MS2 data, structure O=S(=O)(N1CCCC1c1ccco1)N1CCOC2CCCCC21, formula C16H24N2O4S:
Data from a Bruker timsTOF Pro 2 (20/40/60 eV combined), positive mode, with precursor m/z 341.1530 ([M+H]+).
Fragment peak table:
77.0387 | 0.41 "C6H5+"
79.0542 | 0.22 "C6H7+"
81.0700 | 0.20 "C6H9+"
91.0547 | 0.32 "C7H7+"
93.0703 | 0.31 "C7H9+"
98.0605 | 0.22 "C5H8NO+"
103.0547 | 0.44 "C8H7+"
117.0247 | 0.39 "C4H7NOS+"
121.0652 | 1.00 "C8H9O+"
136.0762 | 0.32 "C8H10NO+"
138.0918 | 0.99 "C8H12NO+"
140.1071 | 0.22 "C8H14NO+"
175.0541 | 0.37
243.0801 | 0.23 "C10H15N2O3S+"
273.1271 | 0.49 "C12H21N2O3S+"
341.1534 | 0.68 "C16H25N2O4S+"
